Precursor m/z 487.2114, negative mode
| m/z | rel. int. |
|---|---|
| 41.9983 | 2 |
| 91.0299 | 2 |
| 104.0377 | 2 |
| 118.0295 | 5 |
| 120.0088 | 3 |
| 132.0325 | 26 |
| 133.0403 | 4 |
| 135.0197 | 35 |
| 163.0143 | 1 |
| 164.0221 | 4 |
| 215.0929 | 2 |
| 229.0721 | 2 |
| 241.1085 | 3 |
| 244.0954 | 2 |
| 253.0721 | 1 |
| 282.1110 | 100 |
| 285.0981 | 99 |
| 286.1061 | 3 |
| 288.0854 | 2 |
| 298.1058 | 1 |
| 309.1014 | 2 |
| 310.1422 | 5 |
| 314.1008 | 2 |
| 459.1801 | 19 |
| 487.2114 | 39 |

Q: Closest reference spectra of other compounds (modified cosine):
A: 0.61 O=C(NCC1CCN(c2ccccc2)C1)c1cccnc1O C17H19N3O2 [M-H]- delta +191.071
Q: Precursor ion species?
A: [M-H]-
Q: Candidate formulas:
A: C17H35Cl2FN8O3 (-1.3 ppm), C23H32N6O4S (-3.9 ppm), C23H38ClN2O5P (-4.1 ppm); 121 CHNOPSFCl formulas within 5 ppm
Q: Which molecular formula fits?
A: C23H32N6O4S
Q: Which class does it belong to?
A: Benzenesulfonamides
Q: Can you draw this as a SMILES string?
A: CCCc1nc(C)c2c(=O)nc(-c3cc(S(=O)(=O)N4CCN(CC)CC4)ccc3OCC)[nH]n12
Q: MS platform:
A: Orbitrap ID-X, MSn scans merged into one pseudo-MS2
Q: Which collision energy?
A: merged NCE 20/40/45/60
